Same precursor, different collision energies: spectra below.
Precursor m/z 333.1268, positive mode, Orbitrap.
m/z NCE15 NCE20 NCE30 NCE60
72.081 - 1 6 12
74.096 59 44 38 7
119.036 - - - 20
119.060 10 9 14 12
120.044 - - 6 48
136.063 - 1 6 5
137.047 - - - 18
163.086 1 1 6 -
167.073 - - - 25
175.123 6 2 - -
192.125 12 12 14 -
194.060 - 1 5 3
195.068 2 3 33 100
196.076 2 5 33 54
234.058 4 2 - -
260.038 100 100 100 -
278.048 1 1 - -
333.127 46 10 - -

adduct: [M+H]+
fragments: 260.038 C13H10NO3S+; 192.125 C11H16N2O+; 120.044 C7H6NO+; 119.060 C7H7N2+; 119.036 C7H5NO+; 74.096 C4H12N+; 72.081 C4H10N+
formula: C17H20N2O3S
smiles: CCC(C)NC(=O)c1ccccc1NS(=O)(=O)c1ccccc1
